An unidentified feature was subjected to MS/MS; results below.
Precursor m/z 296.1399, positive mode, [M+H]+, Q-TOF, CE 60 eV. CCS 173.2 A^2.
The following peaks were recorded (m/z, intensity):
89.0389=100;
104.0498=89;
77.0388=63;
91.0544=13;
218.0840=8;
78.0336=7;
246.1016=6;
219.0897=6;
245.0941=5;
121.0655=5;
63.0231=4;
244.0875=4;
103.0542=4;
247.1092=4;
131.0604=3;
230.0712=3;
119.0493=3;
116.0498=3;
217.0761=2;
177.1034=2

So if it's [M+H]+, the molecule itself is 296.1399 - 1.0073 = 295.1326 Da.
Note: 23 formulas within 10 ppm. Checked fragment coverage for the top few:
C17H17N3O2 +1.9 ppm, 94%
C14H18FN3O3 -2.0 ppm, 94%
C15H22NO3P -3.7 ppm, 97%
C16H22ClNO2 -4.3 ppm, 90%
C10H14FN9O +7.1 ppm, 93%
Rather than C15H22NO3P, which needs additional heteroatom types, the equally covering C17H17N3O2 is selected (+1.9 ppm, RDBE 11).
The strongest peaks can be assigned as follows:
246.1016 C16H12N3+, loss of CH6O2
245.0941 C16H11N3+, loss of CH7O2
244.0875 C16H10N3+, loss of CH8O2
121.0655 C8H9O+, loss of C9H9N3O
104.0498 C7H6N+, loss of C10H12N2O2
103.0542 C8H7+, loss of C9H11N3O2
91.0544 C7H7+, loss of C10H11N3O2; benzyl/tropylium
89.0389 C7H5+, loss of C10H13N3O2
77.0388 C6H5+, loss of C11H13N3O2; phenyl
Fragment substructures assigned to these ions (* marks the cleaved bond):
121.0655 *c1cccc(COC)c1
91.0544 *Cc1cccc(*)c1
89.0389 *Cc1cccc(*)c1
77.0388 *c1cccc(*)c1
The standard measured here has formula C17H17N3O2 and structure COCc1cccc(C(=O)Nc2ccc(C)c3cn[nH]c23)c1.
